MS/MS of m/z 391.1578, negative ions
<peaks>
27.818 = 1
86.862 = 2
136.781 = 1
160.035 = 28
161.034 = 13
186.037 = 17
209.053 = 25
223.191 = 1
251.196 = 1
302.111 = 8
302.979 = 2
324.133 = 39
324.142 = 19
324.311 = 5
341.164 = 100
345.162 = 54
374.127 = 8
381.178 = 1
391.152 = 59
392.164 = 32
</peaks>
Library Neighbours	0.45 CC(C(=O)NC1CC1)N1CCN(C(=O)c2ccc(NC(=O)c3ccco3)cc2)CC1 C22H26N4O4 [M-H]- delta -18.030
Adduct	[M-H]-
Neutral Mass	392.1660
Formula	C19H22F2N4O3
Neutral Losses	H3N (ammonia) to 374.127
Groups	amide; benzene ring; piperidine; pyrazole
Smiles	NC(=O)CCC1CCCN(C(=O)c2c[nH]nc2-c2cccc(OC(F)F)c2)C1
Instrument	Bruker timsTOF Pro 2
Collision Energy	20/40/60 eV combined
Ccs	193.4
